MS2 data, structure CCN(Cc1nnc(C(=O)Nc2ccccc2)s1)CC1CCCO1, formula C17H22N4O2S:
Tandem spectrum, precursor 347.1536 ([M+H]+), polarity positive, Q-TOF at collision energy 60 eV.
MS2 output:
72.082 16 C4H10N+
83.050 6 C5H7O+
85.065 16 C5H9O+
98.097 100 C6H12N+
114.092 4 C6H12NO+
142.123 69 C8H16NO+
CCS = 190.7
